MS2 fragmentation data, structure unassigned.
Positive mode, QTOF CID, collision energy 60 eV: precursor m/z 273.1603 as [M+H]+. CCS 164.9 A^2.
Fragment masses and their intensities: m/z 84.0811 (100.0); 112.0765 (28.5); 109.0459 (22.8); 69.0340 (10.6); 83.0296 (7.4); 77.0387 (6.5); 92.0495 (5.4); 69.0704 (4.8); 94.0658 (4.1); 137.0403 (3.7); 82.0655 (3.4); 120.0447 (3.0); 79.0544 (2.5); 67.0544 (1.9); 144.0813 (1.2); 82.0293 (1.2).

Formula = C16H20N2O2
Smiles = N(C(=O)C1CCN(C(=O)C2CC2)CC1)c1ccccc1
